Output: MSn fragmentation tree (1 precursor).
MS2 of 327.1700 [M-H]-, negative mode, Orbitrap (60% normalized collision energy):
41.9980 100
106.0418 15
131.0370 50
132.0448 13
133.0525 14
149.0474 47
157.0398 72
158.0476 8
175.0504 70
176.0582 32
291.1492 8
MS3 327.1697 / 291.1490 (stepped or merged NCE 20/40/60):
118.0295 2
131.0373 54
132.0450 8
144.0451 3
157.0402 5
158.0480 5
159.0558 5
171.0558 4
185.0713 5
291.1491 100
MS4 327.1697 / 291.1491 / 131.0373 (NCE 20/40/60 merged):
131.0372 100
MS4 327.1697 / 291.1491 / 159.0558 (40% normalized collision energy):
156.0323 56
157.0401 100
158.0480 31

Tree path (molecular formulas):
C19H23N2O3-, minus H4O2 gives C19H19N2O-, minus C11H14N gives C8H5NO-
C19H23N2O3-, minus H4O2 gives C19H19N2O-, minus C10H12 gives C9H7N2O-
{"formula": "C19H24N2O3", "smiles": "CC(CCc1ccccc1)NCC(O)c1ccc(O)c(C(N)=O)c1", "name": "labetalol"}
